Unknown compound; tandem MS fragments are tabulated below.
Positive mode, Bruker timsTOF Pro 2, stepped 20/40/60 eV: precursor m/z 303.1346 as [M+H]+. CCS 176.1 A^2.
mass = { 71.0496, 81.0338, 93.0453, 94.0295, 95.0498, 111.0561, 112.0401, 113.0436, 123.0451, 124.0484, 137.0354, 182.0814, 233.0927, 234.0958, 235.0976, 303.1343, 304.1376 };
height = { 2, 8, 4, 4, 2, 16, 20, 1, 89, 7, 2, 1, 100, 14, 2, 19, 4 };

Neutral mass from [M+H]+: 303.1346 - 1.0073 = 302.1273 Da.
We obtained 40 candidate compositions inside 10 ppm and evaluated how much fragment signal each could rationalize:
C16H18N2O4 +2.2 ppm, 93%
C11H19ClN6O2 +5.0 ppm, 91%
C10H19N6O3P +5.6 ppm, 91%
C9H15FN8O3 +7.3 ppm, 91%
C7H17F3N8S +8.0 ppm, 74%
Best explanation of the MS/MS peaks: C16H18N2O4 (+2.2 ppm, RDBE 9).
Given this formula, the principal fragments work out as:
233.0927 C12H13N2O3+, loss of C4H6O
123.0451 C7H7O2+, loss of C9H12N2O2
111.0561 C5H7N2O+, loss of C11H12O3
93.0453 C5H5N2+, loss of C11H14O4
81.0338 C5H5O+, loss of C11H14N2O3
All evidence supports C16H18N2O4 with the connectivity Cc1cc(C(=O)Nc2ccnc(OC3CCOC3)c2)c(C)o1.
